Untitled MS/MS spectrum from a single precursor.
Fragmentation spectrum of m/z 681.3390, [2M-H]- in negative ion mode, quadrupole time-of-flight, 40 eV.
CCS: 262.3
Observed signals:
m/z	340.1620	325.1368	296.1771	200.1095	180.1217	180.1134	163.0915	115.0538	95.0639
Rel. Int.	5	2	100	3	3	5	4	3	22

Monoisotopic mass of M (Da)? 341.1739. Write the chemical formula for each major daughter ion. 296.1771 C18H22N3O-; 180.1134 C9H14N3O-. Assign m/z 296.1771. C18H22N3O-. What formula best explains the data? C19H23N3O3. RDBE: 10. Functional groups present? carboxylic acid; amide; benzene ring; pyrazole. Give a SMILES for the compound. Cc1cc(C)n(C(C)CC(=O)NC2CC(C(=O)O)c3ccccc32)n1.
